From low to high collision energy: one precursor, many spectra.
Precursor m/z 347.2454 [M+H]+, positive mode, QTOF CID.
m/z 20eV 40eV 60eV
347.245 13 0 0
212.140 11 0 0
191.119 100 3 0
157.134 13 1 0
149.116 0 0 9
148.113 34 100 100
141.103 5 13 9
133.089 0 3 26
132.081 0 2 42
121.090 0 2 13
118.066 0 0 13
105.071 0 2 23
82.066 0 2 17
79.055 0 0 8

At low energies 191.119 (C11H15N2O+) dominates the spectrum; 148.113 (C10H14N+) does so at high energies.
FRAGMENTS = 212.140 C10H18N3O2+, 191.119 C11H15N2O+, 157.134 C8H17N2O+, 148.113 C10H14N+, 141.103 C7H13N2O+, 133.089 C9H11N+, 132.081 C9H10N+, 121.090 C8H11N+
FORMULA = C19H30N4O2
SMILES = CC(=O)N1CCC(CN(C)C(=O)NCc2ccc(C)cc2N(C)C)C1
